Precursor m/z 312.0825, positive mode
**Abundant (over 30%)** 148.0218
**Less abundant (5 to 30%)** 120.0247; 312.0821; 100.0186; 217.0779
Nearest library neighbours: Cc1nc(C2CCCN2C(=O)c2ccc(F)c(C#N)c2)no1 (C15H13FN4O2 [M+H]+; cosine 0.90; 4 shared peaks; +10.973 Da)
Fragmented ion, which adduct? [M+H]+
Which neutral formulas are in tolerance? C10H15F2N3O4S (+0.3 ppm), C7H16F3N3O5S (-3.4 ppm), C13H14FN3O3S (+4.0 ppm), C13H9N7O3 (-4.7 ppm), C12H13F4NO4 (-9.2 ppm); 65 CHNOPSFCl formulas within 10 ppm
Formula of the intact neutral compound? C13H14FN3O3S
What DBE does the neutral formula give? 8
Which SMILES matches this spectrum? CNS(=O)(=O)C1CCN(C(=O)c2ccc(F)c(C#N)c2)C1
Which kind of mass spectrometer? Bruker timsTOF Pro 2
Which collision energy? 20/40/60 eV combined
CCS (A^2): 170.6
